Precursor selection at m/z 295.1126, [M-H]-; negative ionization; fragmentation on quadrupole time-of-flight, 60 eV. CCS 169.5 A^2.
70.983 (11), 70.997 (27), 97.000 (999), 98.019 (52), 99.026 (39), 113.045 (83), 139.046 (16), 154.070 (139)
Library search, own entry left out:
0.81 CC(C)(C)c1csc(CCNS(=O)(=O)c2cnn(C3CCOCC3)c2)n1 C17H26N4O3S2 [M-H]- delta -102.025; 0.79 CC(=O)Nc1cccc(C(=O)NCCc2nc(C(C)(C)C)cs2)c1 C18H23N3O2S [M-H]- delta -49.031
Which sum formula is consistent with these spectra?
C14H20N2O3S
Elemental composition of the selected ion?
C14H19N2O3S-
Interpreted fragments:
154.070 C8H12NS-, 97.000 C4H3NS-
Write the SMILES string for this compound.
CC(C)(C)c1csc(CCNC(=O)C2CC2C(=O)O)n1
